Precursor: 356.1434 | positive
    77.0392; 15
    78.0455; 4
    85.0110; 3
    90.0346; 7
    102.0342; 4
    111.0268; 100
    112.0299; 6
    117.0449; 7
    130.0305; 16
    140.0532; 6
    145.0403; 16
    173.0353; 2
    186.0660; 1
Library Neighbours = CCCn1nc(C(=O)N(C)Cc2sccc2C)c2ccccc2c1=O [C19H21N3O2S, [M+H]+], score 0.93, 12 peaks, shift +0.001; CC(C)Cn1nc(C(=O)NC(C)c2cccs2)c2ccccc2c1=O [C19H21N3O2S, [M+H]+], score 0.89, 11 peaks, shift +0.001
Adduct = [M+H]+
Formula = C19H21N3O2S
Fragments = 145.0403 C8H5N2O+; 111.0268 C6H7S+; 77.0392 C6H5+
Smiles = CC(c1cccs1)N(C)C(=O)c1nn(C(C)C)c(=O)c2ccccc12
Instrument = Bruker timsTOF Pro 2
Collision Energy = 60 eV
Ccs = 180.6
